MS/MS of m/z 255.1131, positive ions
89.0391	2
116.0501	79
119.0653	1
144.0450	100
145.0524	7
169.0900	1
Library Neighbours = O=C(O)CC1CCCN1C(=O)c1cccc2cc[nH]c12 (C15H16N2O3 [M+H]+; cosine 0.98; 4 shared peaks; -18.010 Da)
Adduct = [M+H-CH3OH]+
Candidate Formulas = C16H18N2O3 (+1.0 ppm), C9H18N8OS (-1.4 ppm), C10H23ClN2O5 (+8.7 ppm); 32 CHNOPSFCl formulas within 10 ppm
Formula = C16H18N2O3
Fragments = 145.0524 C9H7NO+; 144.0450 C9H6NO+; 116.0501 C8H6N+
Groups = ester; amide; methoxy; benzene ring; indole
Smiles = COC(=O)C1(NC(=O)c2cccc3cc[nH]c23)CCCC1
Instrument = Bruker timsTOF Pro 2
Collision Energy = 40 eV
Ccs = 158.3
